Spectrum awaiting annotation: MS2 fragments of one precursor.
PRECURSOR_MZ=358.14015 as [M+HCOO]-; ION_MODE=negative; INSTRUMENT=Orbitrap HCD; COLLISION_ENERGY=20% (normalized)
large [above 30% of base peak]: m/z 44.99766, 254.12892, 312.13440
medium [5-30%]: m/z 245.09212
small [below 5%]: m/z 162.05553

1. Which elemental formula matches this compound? C17H19N3O3
2. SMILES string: O=C(COc1ccc2c(c1)NC(=O)CC2)NCCn1cccc1
